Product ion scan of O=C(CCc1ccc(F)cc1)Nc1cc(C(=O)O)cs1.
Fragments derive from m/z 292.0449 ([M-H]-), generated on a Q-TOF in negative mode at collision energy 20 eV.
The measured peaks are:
No.;Mass;RA;Ion
1;98.007;8;C4H4NS-
2;139.009;7;C6H5NOS-
3;183.028;3;
4;190.068;2;
5;214.068;9;
6;248.055;100;C13H11FNOS-
7;292.046;3;C14H11FNO3S-
